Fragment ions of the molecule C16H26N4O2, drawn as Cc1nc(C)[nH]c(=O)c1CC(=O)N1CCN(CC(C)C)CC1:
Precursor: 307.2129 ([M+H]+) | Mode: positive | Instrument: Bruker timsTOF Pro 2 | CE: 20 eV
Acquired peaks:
137.072 (rel. 23), 143.155 (rel. 100), 165.067 (rel. 56), 307.213 (rel. 61)
CCS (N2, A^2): 170.6
